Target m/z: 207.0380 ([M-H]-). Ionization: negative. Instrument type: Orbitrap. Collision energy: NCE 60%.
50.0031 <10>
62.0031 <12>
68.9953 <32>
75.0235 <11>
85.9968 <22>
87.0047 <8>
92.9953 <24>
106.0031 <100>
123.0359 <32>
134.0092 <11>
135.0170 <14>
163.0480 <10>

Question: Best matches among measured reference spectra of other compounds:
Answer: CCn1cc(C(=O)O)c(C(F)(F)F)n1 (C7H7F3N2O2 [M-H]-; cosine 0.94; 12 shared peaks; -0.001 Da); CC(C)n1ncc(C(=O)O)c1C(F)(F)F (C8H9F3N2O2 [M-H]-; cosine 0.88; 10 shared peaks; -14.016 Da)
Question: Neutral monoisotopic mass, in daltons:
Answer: 208.0460
Question: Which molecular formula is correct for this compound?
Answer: C7H7F3N2O2
Question: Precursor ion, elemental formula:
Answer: C7H6F3N2O2-
Question: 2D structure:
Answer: CCn1ncc(C(=O)O)c1C(F)(F)F
